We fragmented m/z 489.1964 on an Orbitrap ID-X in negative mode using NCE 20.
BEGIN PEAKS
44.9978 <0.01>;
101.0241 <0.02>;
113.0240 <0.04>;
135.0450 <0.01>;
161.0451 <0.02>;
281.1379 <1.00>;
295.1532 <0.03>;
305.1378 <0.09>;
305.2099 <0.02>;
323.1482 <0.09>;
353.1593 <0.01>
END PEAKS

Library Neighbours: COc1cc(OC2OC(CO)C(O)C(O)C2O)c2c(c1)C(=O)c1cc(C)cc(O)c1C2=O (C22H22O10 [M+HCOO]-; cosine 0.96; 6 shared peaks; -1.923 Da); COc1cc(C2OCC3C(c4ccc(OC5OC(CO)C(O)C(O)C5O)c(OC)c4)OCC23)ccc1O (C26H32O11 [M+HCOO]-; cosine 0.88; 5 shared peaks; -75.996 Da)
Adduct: [M+HCOO]-
Candidate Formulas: C18H38ClN2O4PS (+0.8 ppm), C23H26F2N4O3 (+2.0 ppm), C22H31ClF2N2O3 (-2.1 ppm), C21H32O10 (-3.0 ppm), C19H33N4O4PS (+4.9 ppm); 86 CHNOPSFCl formulas within 5 ppm
Formula: C21H32O10
Precursor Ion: C22H33O12-
Fragments: 323.1482 C17H23O6-, 305.1378 C17H21O5-, 281.1379 C15H21O5-, 113.0240 C5H5O3-
Class: Prenol lipids / Sesquiterpenoids
Smiles: CC(C=CC1(O)C2(C)COC1(C)CC(O)C2)=CC(=O)OC1OC(CO)C(O)C(O)C1O
